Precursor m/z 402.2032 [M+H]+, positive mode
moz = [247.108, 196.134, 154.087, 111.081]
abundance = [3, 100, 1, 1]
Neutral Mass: 401.1951
Formula: C21H27N3O5
Precursor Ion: C21H28N3O5+
Fragments: 196.134 C11H18NO2+
Smiles: COc1cc2ncn(CCCC(=O)N3CCC4(CCOC4)C3)c(=O)c2cc1OC
Instrument: Bruker timsTOF Pro 2
Collision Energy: 40 eV
Ccs: 189.3
